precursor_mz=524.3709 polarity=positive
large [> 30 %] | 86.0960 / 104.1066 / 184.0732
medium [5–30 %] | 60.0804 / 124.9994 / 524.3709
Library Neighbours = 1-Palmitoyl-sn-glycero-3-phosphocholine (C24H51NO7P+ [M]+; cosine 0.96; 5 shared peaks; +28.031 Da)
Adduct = [M]+
Formula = C26H55NO7P+
Smiles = O=P(O)(OCC[N+](C)(C)C)OCC(O)COC(=O)CCCCCCCCCCCCCCCCC
Instrument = Orbitrap ID-X
Collision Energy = merged NCE 20/30/60
